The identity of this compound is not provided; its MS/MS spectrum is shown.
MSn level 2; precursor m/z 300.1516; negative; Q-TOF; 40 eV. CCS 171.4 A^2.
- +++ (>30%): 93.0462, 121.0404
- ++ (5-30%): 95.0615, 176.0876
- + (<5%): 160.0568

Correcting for [M-H]-, the parent compound comes out at 300.1516 + 1.0073 = 301.1589 Da.
Mass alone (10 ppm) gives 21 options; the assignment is C17H20FN3O, error -0.5 ppm, RDBE 9.
Explaining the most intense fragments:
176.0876 C11H11FN-, loss of C6H8N2O
121.0404 C6H5N2O-, loss of C11H14FN
95.0615 C5H7N2-, loss of C12H12FNO
93.0462 C5H5N2-, loss of C12H14FNO
Cleavage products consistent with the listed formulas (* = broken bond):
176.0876 *N(C)C(c1ccc(F)cc1)C1CC1
121.0404 *C(=O)Cc1cc(C)[nH]n1
95.0615 *Cc1cc(C)[nH]n1
93.0462 *Cc1cc(C)[nH]n1
So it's Cc1cc(CC(=O)N(C)C(c2ccc(F)cc2)C2CC2)n[nH]1, which fits C17H20FN3O.
